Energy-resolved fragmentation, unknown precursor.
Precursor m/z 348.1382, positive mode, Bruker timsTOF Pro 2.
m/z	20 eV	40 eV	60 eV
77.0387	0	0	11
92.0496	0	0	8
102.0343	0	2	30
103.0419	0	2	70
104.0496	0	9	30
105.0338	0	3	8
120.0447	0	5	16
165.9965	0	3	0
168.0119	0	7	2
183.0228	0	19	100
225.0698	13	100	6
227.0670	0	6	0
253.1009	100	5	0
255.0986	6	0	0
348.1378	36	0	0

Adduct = [M+H]+
Formula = C17H21N3O3S
Smiles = c1cc(N(CC)C(=O)c2cccc(S(=O)(=O)NC(C)C)c2)ccn1
